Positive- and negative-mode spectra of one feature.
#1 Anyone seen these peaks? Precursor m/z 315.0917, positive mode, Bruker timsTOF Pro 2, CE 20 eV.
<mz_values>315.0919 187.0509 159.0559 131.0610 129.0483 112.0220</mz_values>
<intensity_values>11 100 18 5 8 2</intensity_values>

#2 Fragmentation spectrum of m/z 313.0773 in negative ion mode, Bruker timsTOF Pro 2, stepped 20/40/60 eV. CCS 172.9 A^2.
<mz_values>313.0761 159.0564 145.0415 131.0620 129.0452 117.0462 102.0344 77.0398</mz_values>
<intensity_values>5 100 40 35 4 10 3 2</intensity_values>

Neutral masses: 314.0844 from 315.0917 as [M+H]+; 314.0846 from 313.0773 as [M-H]-.
Which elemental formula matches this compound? C15H14N4O2S. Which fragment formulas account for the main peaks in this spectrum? from the [M+H]+ precursor, 187.0509 C10H7N2O2+; 159.0559 C9H7N2O+; 131.0610 C8H7N2+; 129.0483 C5H9N2S+. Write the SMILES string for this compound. Cc1csc(CNC(=O)Cn2c(=O)cnc3ccccc32)n1. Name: N-[(4-methyl-1,3-thiazol-2-yl)methyl]-2-(2-oxo-1,2-dihydroquinoxalin-1-yl)acetamide.
